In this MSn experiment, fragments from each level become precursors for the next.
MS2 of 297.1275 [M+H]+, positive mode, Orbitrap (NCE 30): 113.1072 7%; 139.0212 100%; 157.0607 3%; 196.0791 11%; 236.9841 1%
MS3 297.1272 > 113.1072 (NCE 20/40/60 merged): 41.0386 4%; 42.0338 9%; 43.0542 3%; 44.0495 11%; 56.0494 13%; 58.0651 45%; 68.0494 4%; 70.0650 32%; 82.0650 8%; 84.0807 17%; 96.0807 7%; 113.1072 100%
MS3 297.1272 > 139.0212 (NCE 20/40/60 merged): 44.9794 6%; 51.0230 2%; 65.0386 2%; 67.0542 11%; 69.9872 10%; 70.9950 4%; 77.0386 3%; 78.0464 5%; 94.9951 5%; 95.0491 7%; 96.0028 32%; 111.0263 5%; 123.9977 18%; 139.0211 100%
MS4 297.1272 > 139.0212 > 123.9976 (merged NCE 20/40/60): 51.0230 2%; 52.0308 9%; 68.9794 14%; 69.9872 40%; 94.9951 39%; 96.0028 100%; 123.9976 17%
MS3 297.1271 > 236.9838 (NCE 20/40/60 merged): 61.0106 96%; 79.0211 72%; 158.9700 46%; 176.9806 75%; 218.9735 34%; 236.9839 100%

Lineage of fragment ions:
C14H21N2O3S+ -(C8H8O3S)-> C6H13N2+
C14H21N2O3S+ -(C7H14N2O2)-> C7H7OS+ -(CH3)-> C6H4OS+
Molecular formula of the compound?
C14H20N2O3S
SMILES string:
N1(C(=O)c2ccc(CC)s2)CCCN(CC(=O)O)CC1
